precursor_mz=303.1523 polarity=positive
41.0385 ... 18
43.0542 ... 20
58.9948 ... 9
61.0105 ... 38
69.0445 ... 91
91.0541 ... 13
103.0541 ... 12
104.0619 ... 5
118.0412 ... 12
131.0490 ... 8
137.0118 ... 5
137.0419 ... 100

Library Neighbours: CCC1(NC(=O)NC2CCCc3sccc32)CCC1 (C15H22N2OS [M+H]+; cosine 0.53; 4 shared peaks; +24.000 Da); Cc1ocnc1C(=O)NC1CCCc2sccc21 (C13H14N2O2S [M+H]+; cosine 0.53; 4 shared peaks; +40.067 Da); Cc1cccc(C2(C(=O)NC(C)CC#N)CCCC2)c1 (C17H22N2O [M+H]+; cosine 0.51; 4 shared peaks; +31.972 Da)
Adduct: [M+H]+
Formula: C17H22N2OS
Precursor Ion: C17H23N2OS+
Fragments: 137.0419 C8H9S+, 69.0445 C3H5N2+, 43.0542 C3H7+
Class: Benzenoids / Phenol ethers
Smiles: CCCCCOc1ccccc1C(=CSC)n1ccnc1
Name: Neticonazole
Instrument: Orbitrap ID-X
Collision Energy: NCE 60%
